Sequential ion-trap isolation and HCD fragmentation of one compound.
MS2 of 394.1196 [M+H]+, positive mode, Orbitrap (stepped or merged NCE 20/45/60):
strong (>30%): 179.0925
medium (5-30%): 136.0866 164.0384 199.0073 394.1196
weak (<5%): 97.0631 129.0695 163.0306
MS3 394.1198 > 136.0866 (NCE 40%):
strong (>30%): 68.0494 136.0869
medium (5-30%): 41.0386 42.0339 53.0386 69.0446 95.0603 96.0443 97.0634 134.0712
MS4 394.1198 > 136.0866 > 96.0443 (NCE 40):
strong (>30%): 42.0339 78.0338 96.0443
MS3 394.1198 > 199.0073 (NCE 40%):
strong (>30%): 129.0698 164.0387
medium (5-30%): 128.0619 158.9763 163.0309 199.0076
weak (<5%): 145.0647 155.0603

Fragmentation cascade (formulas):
C18H22Cl2N5O+ -(C11H12Cl2N2O)-> C7H10N3+
C18H22Cl2N5O+ -(C8H13N5O)-> C10H9Cl2+
- Molecular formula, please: C18H21Cl2N5O
- Structure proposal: n1c(C)nc2n1CC(NC(=O)N1CCCC1c1ccc(Cl)c(Cl)c1)CC2
